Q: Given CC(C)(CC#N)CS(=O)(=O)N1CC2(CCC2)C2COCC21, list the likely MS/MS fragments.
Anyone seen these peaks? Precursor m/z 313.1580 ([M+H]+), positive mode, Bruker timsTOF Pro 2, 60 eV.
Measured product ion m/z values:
intermediate (5–30 %) at m/z 96.0809 106.0664 108.0807 124.0767 93.0711 120.0820 81.0575 82.0665 97.0112 78.0353 81.0460 95.0743.
dominant (> 30 %) at m/z 94.0658 122.0974 80.0501 95.0862 79.0548 93.0580 77.0397 91.0548.
CCS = 165.9
